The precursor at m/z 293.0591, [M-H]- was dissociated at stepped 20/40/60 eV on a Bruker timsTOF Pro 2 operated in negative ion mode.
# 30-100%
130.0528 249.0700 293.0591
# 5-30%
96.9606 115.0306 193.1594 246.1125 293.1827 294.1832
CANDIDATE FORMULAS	C16H10F4O (-1.4 ppm), C13H14N2O4S (-3.6 ppm), C8H11F5N2O4 (+8.4 ppm); 56 CHNOPSFCl formulas within 10 ppm
FORMULA	C13H14N2O4S
PRECURSOR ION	C13H13N2O4S-
FRAGMENTS	249.0700 C12H13N2O2S-; 115.0306 C7H3N2-; 96.9606 HO4S-
SMILES	Cc1nc2cc(C(=O)O)ccc2n1C1CCS(=O)(=O)C1
